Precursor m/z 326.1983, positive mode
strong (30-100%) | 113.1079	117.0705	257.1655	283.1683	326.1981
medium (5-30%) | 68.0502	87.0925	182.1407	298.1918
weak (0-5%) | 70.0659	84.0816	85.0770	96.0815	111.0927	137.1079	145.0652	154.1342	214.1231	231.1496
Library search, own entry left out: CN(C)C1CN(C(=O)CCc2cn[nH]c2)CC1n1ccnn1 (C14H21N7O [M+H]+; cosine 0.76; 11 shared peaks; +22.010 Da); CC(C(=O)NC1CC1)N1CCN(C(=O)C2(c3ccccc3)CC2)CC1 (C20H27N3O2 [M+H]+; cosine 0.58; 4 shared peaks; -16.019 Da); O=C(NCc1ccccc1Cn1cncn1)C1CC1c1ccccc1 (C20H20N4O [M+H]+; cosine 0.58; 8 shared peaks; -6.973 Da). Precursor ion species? [M+H]+. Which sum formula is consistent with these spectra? C18H23N5O. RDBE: 10. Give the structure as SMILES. CN(C)C1CN(C(=O)C2Cc3ccccc3C2)CC1n1ccnn1. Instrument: Bruker timsTOF Pro 2. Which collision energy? 20 eV. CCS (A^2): 180.9.
